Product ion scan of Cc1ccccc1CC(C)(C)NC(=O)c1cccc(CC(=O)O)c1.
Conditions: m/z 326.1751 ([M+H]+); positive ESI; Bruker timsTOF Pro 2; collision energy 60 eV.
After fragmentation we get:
m/z: 77.0393; i: 23
m/z: 79.0549; i: 32
m/z: 89.0392; i: 12
m/z: 91.0549; i: 100
m/z: 92.0502; i: 2
m/z: 103.0548; i: 9
m/z: 105.0703; i: 64
m/z: 106.0669; i: 33
m/z: 107.0494; i: 7
m/z: 116.0500; i: 5
m/z: 119.0859; i: 3
m/z: 134.0606; i: 64
m/z: 135.0447; i: 6
m/z: 163.0398; i: 10
